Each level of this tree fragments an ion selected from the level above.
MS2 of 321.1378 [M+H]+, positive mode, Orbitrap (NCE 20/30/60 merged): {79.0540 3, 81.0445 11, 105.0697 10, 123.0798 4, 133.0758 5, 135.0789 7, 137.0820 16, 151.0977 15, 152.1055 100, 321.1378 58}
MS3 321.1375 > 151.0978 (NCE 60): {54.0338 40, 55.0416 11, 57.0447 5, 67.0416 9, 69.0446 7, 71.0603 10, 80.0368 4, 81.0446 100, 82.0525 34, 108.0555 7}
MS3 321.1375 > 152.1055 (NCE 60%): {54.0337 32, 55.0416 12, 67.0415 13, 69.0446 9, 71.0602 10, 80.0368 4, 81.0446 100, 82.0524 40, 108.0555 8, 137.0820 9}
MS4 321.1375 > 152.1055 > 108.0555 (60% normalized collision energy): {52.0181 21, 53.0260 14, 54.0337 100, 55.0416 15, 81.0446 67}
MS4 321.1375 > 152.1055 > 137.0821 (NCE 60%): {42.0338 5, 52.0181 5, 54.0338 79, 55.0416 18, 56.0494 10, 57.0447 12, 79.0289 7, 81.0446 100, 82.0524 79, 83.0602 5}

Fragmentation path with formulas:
C15H21N4O2S+ -(C8H10O2S)-> C7H11N4+
C15H21N4O2S+ -(C8H9O2S)-> C7H12N4+ -(C2H6N)-> C5H6N3+
C15H21N4O2S+ -(C8H9O2S)-> C7H12N4+ -(CH3)-> C6H9N4+
1. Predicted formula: C15H20N4O2S
2. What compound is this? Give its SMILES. Cc1ccc(S(=O)(=O)NCc2ccnc(N(C)C)n2)cc1C
